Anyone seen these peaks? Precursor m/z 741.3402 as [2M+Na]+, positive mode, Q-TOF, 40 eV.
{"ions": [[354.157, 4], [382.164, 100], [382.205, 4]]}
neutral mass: 359.1758
formula: C18H22FN5O2
